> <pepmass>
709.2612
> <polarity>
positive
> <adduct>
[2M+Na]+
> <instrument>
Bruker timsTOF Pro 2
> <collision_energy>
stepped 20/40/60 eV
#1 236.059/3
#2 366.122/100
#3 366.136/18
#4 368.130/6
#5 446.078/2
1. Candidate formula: C18H21N3O2S
